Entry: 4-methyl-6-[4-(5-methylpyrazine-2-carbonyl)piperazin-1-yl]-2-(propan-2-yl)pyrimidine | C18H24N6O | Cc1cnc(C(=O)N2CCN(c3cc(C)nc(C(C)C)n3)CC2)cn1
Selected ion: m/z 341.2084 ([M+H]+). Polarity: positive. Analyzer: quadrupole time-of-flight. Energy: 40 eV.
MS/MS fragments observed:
Product m/z & RelativeIntensity (%) & ion \\
93.045 & 69 & C5H5N2+ \\
120.056 & 12 & C6H6N3+ \\
121.041 & 31 & C6H5N2O+ \\
164.083 & 37 & C8H10N3O+ \\
178.135 & 75 & C10H16N3+ \\
189.114 & 10 & C10H13N4+ \\
190.098 & 91 & C10H12N3O+ \\
341.209 & 100 & C18H25N6O+ \\
Ion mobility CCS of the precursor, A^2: 191.8
